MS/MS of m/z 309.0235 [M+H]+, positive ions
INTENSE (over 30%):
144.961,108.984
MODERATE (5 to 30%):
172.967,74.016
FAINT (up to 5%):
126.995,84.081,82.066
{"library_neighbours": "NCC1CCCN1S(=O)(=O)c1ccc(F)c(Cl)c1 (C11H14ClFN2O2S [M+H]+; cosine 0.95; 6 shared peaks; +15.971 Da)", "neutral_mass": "308.0153", "candidate_formulas": "C8H8F4O8 (+2.3 ppm), C11H14Cl2N2O2S (+3.0 ppm), C8H12Cl2F2N2O4 (+6.5 ppm); 81 CHNOPSFCl formulas within 10 ppm", "formula": "C11H14Cl2N2O2S", "fragments": "144.961 C6H3Cl2+, 108.984 C6H2Cl+, 82.066 C5H8N+, 74.016 C6H2+", "smiles": "NCC1CCCN1S(=O)(=O)c1cc(Cl)cc(Cl)c1", "name": "1-[1-(3,5-dichlorobenzenesulfonyl)pyrrolidin-2-yl]methanamine", "instrument": "Bruker timsTOF Pro 2", "collision_energy": "60 eV", "ccs": "171.1"}
